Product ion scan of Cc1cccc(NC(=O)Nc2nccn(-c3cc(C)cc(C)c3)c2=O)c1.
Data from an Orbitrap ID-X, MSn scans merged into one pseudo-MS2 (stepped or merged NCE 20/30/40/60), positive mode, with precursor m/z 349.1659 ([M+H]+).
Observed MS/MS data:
- dominant (> 30 %): 216.1132
- intermediate (5–30 %): 79.0541 / 82.0399 / 105.0698 / 130.0650 / 131.0729 / 188.1182 / 242.0924
- minor (≤ 5 %): 67.0290 / 77.0385 / 94.0399 / 103.0542 / 110.0348 / 144.0807 / 146.0837 / 146.0964 / 156.0681
